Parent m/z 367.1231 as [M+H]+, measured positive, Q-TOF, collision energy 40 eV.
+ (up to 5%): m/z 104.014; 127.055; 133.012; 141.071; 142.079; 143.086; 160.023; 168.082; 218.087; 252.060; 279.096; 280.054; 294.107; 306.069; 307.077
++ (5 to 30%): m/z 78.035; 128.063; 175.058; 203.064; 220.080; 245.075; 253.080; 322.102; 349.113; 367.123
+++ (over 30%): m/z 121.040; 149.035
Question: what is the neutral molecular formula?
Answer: C19H18N4O2S
Question: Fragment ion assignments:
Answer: 349.113 C19H17N4OS+; 322.102 C18H16N3OS+; 245.075 C13H13N2OS+; 203.064 C11H11N2S+; 149.035 C7H5N2O2+; 121.040 C6H5N2O+; 78.035 C5H4N+
Question: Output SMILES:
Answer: CC(C)c1sc(NC(=O)c2ccc(C(N)=O)nc2)nc1-c1ccccc1
